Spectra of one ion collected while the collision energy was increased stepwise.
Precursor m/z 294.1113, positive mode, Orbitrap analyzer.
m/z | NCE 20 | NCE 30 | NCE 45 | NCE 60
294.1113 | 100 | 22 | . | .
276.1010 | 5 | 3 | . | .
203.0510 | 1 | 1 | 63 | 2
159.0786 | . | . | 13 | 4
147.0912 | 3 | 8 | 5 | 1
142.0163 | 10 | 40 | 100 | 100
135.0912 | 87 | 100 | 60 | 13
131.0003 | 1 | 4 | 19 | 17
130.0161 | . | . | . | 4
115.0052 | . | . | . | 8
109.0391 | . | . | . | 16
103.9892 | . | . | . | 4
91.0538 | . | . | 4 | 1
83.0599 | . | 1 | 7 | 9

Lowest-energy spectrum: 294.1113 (C13H17ClN5O+) on top. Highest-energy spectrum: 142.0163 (C5H5ClN3+) on top.
What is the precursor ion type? [M+H]+
Fragment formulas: 159.0786 C9H9N3+; 142.0163 C5H5ClN3+; 135.0912 C8H11N2+; 109.0391 C5H5N2O+
What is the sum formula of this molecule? C13H16ClN5O
Best-matching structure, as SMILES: Cn1nccc1C1(O)CCN(c2ncncc2Cl)CC1
